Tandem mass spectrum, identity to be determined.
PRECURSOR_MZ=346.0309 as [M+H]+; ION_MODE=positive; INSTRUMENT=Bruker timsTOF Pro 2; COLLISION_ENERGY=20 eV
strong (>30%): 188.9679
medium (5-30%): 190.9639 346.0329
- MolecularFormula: C15H11N3O3S2
- Structure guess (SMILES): CS(=O)(=O)c1cc(-c2nc(-c3cccc4[nH]ccc34)no2)cs1
